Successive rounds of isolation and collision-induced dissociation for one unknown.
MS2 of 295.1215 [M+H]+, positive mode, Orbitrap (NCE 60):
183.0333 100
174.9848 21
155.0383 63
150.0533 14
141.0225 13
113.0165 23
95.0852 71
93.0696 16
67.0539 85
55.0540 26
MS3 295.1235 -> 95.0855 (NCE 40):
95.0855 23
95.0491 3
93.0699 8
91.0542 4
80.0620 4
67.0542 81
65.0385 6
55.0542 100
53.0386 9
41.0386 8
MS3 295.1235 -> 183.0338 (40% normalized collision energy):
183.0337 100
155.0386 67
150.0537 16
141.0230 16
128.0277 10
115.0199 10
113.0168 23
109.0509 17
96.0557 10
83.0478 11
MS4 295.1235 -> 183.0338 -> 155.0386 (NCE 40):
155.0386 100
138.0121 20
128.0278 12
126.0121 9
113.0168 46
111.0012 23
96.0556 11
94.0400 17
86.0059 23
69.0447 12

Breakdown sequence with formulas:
C13H19N4O2S+ -(C6H8N4O2S)-> C7H11+
C13H19N4O2S+ -(C7H12O)-> C6H7N4OS+ -(CO)-> C5H7N4S+
- Deduce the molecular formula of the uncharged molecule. C13H18N4O2S
- Annotation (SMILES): CC1CC(Nc2ncc3c(n2)SCC(=O)N3)CCC1O
